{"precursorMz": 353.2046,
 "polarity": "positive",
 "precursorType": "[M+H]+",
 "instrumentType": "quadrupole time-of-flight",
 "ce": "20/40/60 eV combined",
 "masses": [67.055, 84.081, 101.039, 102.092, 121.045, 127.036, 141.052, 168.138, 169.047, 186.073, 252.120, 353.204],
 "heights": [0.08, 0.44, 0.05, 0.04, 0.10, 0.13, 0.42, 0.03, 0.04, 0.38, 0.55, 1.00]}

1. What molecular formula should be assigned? C19H26F2N2O2
2. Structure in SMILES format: COC1CCN(C2CCCC2NC(=O)CCc2cc(F)ccc2F)C1
